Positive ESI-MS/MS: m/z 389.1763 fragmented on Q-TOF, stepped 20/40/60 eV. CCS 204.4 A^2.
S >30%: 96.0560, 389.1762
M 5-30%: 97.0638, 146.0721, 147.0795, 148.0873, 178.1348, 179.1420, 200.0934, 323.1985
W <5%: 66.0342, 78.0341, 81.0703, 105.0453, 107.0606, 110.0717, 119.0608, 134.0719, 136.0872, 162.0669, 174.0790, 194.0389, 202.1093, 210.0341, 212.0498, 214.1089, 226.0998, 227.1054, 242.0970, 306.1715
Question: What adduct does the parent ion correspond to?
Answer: [M+H]+
Question: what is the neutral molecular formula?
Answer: C18H24N6O2S
Question: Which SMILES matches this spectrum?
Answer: Cc1nn(C)c2ncc(S(=O)(=O)Nc3cc(CC4CCCCC4)n[nH]3)cc12
